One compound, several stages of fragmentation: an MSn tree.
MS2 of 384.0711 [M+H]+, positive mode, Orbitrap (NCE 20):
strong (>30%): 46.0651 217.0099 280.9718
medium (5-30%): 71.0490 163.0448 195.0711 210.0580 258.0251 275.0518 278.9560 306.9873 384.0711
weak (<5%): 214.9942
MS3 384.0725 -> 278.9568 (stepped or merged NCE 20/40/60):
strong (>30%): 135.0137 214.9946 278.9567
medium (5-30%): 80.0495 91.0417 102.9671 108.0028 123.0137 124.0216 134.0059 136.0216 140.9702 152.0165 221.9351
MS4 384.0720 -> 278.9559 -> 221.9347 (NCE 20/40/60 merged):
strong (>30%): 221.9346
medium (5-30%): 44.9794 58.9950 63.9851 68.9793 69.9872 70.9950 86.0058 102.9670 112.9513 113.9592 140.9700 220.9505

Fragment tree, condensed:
C12H22N3O5S3+ -(C5H15NO)-> C7H7N2O4S3+ -(C2H3NO)-> C5H4NO3S3+
What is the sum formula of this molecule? C12H21N3O5S3. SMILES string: CCNC1CN(CCCOC)S(=O)(=O)c2sc(S(N)(=O)=O)cc21. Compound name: Brinzolamide.
